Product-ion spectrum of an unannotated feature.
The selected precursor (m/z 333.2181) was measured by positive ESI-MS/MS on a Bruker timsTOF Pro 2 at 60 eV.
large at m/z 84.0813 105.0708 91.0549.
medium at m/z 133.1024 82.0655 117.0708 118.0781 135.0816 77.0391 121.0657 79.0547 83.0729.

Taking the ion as [M+H]+, the neutral mass is 333.2181 - 1.0073 = 332.2108 Da.
Taking C19H28N2O3 from the 19 candidates at 10 ppm (+2.5 ppm error, RDBE 7).
Product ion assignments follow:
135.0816 C9H11O+, loss of C10H18N2O2
133.1024 C10H13+, loss of C9H16N2O3
118.0781 C9H10+, loss of C10H19N2O3
117.0708 C9H9+, loss of C10H20N2O3
105.0708 C8H9+, loss of C11H20N2O3
91.0549 C7H7+, loss of C12H22N2O3; benzyl/tropylium
84.0813 C5H10N+, loss of C14H19NO3; tetrahydropyridinium (piperidine type)
82.0655 C5H8N+, loss of C14H21NO3
77.0391 C6H5+, loss of C13H24N2O3; phenyl
Give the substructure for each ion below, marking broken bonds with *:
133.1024 *c1cc(C(C)C)ccc1C
91.0549 *c1ccc(C)c(*)c1
84.0813 *C1CCN(*)CC1
82.0655 *C1CCN(*)CC1
We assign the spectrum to N-(1-acetylpiperidin-4-yl)-2-[2-methyl-5-(propan-2-yl)phenoxy]acetamide, formula C19H28N2O3, SMILES CC(=O)N1CCC(NC(=O)COc2cc(C(C)C)ccc2C)CC1.
